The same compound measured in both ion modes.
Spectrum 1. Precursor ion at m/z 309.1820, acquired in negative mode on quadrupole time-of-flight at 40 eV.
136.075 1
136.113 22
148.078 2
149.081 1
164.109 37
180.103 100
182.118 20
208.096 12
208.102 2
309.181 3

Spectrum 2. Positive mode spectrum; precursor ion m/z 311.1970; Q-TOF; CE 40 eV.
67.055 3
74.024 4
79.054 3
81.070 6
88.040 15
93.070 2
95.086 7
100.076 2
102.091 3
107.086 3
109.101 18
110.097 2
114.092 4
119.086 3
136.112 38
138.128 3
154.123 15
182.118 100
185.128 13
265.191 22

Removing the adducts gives 310.1893 from 309.1820 as [M-H]-, 310.1897 from 311.1970 as [M+H]+.
Neutral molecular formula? C16H26N2O4. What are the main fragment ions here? from the [M+H]+ precursor, 265.191 C15H25N2O2+; 182.118 C10H16NO2+; 136.112 C9H14N+; 109.101 C8H13+; 88.040 C3H6NO2+. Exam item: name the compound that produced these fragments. 1-[2-(2-methylmorpholin-4-yl)-2-oxoethyl]-octahydro-1H-indole-2-carboxylic acid. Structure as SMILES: CC1CN(C(=O)CN2C(C(=O)O)CC3CCCCC32)CCO1.
